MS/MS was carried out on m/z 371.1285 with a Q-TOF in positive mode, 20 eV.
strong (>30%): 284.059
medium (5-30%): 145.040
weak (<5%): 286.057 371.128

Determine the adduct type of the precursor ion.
[M+H]+
Neutral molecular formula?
C19H19ClN4O2
For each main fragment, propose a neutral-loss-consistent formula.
284.059 C15H11ClN3O+, 145.040 C8H5N2O+
Unsaturation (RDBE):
12
Which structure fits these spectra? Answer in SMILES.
O=C(Nc1ccc(CN2CCOCC2)c(Cl)c1)c1cccc2cn[nH]c12
